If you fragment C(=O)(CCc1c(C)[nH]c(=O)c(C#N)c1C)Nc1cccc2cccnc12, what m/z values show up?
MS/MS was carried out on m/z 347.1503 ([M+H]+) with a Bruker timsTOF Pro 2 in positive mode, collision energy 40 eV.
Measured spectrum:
ProductMz | int [%] | label
:-: | :-: | :-:
329.1400 | 7.1 | C20H17N4O+
175.0873 | 4.5 | C10H11N2O+
169.0766 | 20.6 | C11H9N2+
168.0684 | 5.8 | C11H8N2+
161.0712 | 64.3 | C9H9N2O+
145.0764 | 100.0 | C9H9N2+
144.0689 | 2.1 | C9H8N2+
133.0764 | 2.6 | C8H9N2+
128.0499 | 2.5 | C9H6N+
Collision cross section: 174.3
